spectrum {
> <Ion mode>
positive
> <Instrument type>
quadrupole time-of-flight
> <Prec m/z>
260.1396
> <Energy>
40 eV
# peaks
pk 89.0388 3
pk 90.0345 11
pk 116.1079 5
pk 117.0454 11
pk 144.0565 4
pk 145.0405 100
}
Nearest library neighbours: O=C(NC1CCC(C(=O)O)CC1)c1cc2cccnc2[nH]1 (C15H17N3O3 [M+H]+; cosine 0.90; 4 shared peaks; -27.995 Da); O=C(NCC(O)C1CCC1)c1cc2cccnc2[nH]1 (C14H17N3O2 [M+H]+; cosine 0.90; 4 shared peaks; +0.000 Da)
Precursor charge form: [M+H]+
How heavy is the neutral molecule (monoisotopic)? 259.1321
Which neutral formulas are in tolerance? C14H17N3O2 (+1.0 ppm), C11H18FN3O3 (-3.5 ppm), C9H18ClN7 (+4.3 ppm); 12 CHNOPSFCl formulas within 10 ppm
Assigned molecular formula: C14H17N3O2
Which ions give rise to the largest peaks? 145.0405 C8H5N2O+, 117.0454 C7H5N2+, 116.1079 C6H14NO+
Give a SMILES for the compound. O=C(c1n[nH]c2ccccc12)N1CCCOCC1C
